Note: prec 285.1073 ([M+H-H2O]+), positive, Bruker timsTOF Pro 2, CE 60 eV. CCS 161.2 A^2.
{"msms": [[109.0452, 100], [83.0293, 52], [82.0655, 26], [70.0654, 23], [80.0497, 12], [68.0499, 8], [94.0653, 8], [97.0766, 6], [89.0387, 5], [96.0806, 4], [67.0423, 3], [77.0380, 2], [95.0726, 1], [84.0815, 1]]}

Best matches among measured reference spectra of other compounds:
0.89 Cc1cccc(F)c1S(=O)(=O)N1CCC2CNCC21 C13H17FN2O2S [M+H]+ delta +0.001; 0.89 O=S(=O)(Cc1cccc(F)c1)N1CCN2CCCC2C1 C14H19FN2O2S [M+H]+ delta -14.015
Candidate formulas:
C11H13F3N6O (+1.0 ppm), C13H19FN2O3S (+1.8 ppm), C10H20F2N2O4S (-2.0 ppm), C12H21ClF2O4 (+3.1 ppm), C10H21Cl2FN4O (+9.7 ppm); 48 CHNOPSFCl formulas within 10 ppm
Molecular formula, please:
C13H19FN2O3S
Annotated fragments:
109.0452 C7H6F+; 82.0655 C5H8N+; 70.0654 C4H8N+
Loss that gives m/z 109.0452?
C6H12N2O2S
Are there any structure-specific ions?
109.0452 = fluorobenzyl
Groups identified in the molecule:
alcohol, primary amine, sulfonamide, benzene ring, piperidine, aryl fluoride
Molecular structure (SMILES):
S(=O)(=O)(c1ccc(F)cc1C)N1CCC(O)(CN)CC1
